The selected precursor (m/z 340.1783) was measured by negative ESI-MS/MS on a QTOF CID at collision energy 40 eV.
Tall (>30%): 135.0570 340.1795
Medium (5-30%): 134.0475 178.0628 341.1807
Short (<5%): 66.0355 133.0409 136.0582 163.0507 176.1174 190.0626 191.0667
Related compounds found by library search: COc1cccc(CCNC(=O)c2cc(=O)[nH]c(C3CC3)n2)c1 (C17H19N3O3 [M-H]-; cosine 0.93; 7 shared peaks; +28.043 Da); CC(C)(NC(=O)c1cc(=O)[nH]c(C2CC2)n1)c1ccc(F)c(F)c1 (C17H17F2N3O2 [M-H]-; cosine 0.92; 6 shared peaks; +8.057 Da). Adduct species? [M-H]-. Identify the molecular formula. C18H23N5O2. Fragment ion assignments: 178.0628 C8H8N3O2-, 135.0570 C7H7N2O-, 66.0355 C4H4N-. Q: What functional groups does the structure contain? amide, piperidine, imidazole, pyrimidine. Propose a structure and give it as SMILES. Cc1nc(C2CCCN(C(=O)c3cc(=O)[nH]c(C4CC4)n3)C2)[nH]c1C.
